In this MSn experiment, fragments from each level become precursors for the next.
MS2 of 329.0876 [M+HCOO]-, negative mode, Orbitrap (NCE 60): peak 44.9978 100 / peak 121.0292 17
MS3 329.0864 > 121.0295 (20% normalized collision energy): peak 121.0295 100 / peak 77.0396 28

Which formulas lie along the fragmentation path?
C14H17O9- -(C7H12O7)-> C7H5O2-
Empirical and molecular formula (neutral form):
C13H16O7
Which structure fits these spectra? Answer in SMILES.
C1(O)C(CO)OC(OC(=O)c2ccccc2)C(O)C1O
Molecule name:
periplanetin
Known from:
Cydonia oblonga, Chaenomeles sinensis and 2 more
